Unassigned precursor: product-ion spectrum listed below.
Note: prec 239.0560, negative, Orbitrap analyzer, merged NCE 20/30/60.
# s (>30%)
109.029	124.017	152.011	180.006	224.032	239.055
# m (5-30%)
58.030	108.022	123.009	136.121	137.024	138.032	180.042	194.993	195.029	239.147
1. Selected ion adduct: [M-H]-
2. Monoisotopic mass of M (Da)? 240.0634
3. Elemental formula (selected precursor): C11H11O6-
4. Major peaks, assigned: 224.032 C10H8O6-; 180.006 C8H4O5-; 152.011 C7H4O4-
5. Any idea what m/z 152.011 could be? C7H4O4-
6. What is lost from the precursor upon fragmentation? CH3 (a methyl radical) to 224.032
7. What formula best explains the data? C11H12O6
8. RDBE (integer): 6
9. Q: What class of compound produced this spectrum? Benzoic acids and derivatives
10. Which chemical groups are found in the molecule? lactone, phenol, alcohol, methoxy, benzene ring
11. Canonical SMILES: COc1c(O)cc2c(c1O)C(C(C)O)OC2=O
